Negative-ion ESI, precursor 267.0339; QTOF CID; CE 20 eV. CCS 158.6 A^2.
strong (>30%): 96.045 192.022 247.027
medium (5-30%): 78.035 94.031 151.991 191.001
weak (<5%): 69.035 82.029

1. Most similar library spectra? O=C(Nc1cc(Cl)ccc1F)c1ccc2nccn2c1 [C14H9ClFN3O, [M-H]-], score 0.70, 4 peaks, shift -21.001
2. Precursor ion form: [M-H]-
3. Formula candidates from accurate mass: C12H10ClFN2O2 (-1.1 ppm), C12H12O5S (+2.4 ppm), C15H9ClN2O (+3.1 ppm), C12H13ClN2OS (-9.5 ppm); 37 CHNOPSFCl formulas within 10 ppm
4. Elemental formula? C12H10ClFN2O2
5. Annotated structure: Cc1cc(CC(=O)Nc2ccc(Cl)cc2F)no1
